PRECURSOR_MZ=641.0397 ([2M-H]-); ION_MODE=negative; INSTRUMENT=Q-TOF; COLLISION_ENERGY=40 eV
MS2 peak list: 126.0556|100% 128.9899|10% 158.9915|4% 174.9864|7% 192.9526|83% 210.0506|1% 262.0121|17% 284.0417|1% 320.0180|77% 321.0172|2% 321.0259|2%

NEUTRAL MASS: 321.0238
FORMULA: C12H13ClFNO4S
FRAGMENTS: 126.0556 C6H8NO2-
SMILES: Clc1cc(F)ccc1S(=O)(=O)N(CC(=O)O)C1CCC1
